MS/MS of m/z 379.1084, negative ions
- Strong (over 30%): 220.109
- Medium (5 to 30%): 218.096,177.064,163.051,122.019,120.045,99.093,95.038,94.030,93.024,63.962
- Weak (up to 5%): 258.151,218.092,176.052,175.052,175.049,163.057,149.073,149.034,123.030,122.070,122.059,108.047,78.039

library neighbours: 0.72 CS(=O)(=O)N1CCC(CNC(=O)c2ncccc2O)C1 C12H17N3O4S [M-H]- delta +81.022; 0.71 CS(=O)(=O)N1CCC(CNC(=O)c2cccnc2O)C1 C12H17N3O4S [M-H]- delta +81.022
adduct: [M-H]-
neutral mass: 380.1154
formula: C16H20N4O5S
fragments: 220.109 C11H14N3O2-, 218.096 C8H16N3O2S-, 163.051 C8H7N2O2-, 149.073 C8H9N2O-, 99.093 C5H11N2-, 94.030 C5H4NO-, 78.039 C2H8NS-, 63.962 O2S-
name: 5-{4-[(3,5-dimethyl-1,2-oxazol-4-yl)sulfonyl]-1,4-diazepane-1-carbonyl}pyridin-2-ol
smiles: Cc1noc(C)c1S(=O)(=O)N1CCCN(C(=O)c2ccc(O)nc2)CC1
instrument: Bruker timsTOF Pro 2
collision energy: 60 eV
ccs: 190.5
